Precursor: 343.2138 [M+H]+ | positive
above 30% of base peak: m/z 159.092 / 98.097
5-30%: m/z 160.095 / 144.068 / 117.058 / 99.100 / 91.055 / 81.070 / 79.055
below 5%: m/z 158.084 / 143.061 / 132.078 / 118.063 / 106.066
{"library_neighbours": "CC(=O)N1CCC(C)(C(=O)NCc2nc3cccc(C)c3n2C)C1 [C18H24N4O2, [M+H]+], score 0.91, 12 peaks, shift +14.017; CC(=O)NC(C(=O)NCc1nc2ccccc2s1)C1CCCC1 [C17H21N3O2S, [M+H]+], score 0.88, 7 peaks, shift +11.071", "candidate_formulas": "C16H27FN4O3 (-0.6 ppm), C19H26N4O2 (+2.8 ppm), C18H30O6 (+6.7 ppm), C12H31FN6S2 (+8.6 ppm); 33 CHNOPSFCl formulas within 10 ppm", "formula": "C19H26N4O2", "fragments": "159.092 C10H11N2+; 158.084 C10H10N2+; 144.068 C9H8N2+; 106.066 C7H8N+; 98.097 C6H12N+; 91.055 C7H7+; 81.070 C6H9+; 79.055 C6H7+", "smiles": "CC(=O)NC1(C(=O)NCc2nc3cc(C)ccc3n2C)CCCCC1", "instrument": "Bruker timsTOF Pro 2", "collision_energy": "60 eV", "ccs": "185.4"}
